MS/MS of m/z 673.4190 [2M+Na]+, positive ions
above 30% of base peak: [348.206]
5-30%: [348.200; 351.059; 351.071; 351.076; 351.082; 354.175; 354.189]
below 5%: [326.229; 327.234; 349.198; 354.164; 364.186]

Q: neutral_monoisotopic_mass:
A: 325.2154
Q: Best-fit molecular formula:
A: C20H27N3O
Q: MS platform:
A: Bruker timsTOF Pro 2
Q: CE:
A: 20 eV
Q: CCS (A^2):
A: 260.0
